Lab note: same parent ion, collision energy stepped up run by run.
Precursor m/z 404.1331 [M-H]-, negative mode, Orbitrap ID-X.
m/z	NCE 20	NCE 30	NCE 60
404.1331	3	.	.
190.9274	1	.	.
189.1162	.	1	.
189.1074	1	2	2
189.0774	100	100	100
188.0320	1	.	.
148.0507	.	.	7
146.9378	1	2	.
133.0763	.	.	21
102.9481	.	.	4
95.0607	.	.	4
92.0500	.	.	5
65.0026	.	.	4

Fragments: 189.0774 C9H9N4O-
Formula: C19H18F3N5O2
Smiles: c1(C)cc(C)nn1-c1ccc(=O)n(CCNC(=O)c2cccc(C(F)(F)F)c2)n1
